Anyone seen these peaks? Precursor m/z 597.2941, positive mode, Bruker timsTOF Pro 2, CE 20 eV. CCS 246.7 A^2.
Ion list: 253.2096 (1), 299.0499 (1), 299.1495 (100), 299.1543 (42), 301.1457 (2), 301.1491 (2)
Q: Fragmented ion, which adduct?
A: [2M+H]+
Q: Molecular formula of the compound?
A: C16H18N4O2
